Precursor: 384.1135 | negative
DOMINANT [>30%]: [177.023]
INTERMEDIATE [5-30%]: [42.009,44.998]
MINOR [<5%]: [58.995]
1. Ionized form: [M+HCOO]-
2. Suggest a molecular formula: C17H17N5OS
3. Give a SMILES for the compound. Cc1cccc(NC(=O)CCSc2nnnn2-c2ccccc2)c1
4. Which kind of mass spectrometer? Orbitrap ID-X
5. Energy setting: NCE 20%
